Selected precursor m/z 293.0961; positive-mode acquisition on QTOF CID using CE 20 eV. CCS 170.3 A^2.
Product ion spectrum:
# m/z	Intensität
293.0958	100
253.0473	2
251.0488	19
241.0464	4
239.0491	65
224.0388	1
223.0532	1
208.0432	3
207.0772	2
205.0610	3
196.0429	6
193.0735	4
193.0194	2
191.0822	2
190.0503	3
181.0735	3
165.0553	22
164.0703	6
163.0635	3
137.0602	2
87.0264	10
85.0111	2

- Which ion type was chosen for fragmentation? [M+H]+
- Monoisotopic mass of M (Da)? 292.0882
- what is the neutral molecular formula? C14H16N2O3S
- Fragment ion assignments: 251.0488 C11H11N2O3S+, 239.0491 C10H11N2O3S+, 205.0610 C10H9N2O3+, 87.0264 C4H7S+
- Structure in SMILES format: COc1cc(OC)cc(-c2nnc(SC3CCC3)o2)c1
